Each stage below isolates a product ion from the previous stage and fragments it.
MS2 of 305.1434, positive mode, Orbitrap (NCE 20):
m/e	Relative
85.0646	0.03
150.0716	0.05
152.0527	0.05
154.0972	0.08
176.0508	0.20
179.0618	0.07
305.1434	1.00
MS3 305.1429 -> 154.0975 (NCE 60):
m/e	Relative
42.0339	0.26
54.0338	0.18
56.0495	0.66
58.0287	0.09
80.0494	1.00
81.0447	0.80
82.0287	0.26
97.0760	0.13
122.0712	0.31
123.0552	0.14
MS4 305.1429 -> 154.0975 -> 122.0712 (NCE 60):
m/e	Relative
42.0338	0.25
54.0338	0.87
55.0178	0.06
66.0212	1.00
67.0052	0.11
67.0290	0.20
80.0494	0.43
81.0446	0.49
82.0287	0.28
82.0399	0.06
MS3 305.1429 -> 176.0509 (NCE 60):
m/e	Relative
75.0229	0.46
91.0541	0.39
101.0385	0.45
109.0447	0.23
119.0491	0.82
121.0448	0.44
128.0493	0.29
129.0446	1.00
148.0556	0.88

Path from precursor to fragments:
C15H21N4OS+ -(C8H9NS)-> C7H12N3O+ -(CH4O)-> C6H8N3+
Adduct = [M+H]+
Formula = C15H20N4OS
Smiles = COc1nc(C)cc(N(C)Cc2nc3c(s2)CCCC3)n1
